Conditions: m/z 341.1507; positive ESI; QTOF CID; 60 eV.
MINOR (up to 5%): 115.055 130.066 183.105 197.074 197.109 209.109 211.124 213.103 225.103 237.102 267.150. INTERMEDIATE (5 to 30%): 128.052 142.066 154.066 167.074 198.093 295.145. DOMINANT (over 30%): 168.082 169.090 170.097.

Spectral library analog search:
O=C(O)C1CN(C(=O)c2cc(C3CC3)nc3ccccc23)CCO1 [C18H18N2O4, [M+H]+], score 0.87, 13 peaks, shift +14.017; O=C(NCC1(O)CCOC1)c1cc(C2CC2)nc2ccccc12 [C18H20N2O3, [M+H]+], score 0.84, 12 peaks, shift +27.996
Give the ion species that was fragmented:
[M+H]+
Monoisotopic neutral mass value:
340.1423
Suggest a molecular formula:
C19H20N2O4
Q: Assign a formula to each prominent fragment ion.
170.097 C12H12N+, 169.090 C12H11N+, 168.082 C12H10N+
Rings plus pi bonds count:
11
Give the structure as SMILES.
c1cccc2nc(C3CC3)cc(C(=O)N3CCCC(O)(C(=O)O)C3)c12
Identify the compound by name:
1-(2-cyclopropylquinoline-4-carbonyl)-3-hydroxypiperidine-3-carboxylic acid
